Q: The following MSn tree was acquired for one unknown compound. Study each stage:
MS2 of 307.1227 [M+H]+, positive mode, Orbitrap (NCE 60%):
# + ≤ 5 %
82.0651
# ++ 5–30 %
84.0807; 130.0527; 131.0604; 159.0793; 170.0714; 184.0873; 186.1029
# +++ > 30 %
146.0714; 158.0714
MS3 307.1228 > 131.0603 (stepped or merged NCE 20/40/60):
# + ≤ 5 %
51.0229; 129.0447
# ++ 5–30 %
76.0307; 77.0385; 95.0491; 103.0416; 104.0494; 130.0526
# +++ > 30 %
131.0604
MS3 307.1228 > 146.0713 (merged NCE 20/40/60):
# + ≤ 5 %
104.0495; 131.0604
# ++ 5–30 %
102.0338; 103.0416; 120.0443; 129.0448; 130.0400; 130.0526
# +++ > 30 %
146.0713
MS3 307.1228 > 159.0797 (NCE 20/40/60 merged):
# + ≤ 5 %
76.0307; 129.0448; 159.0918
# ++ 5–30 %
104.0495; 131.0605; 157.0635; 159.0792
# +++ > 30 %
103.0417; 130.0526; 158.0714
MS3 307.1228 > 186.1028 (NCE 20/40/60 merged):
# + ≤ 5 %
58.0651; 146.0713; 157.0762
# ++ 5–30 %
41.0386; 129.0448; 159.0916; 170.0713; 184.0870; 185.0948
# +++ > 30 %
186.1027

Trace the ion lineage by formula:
C14H19N4O2S+ -(C6H12N2O2S)-> C8H7N2+
C14H19N4O2S+ -(C6H11NO2S)-> C8H8N3+
C14H19N4O2S+ -(C3H7NO2S)-> C11H12N3+
Which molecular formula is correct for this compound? C14H18N4O2S. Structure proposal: CS(=O)(=O)N1CCC(CNc2ncnc3ccccc23)C1.
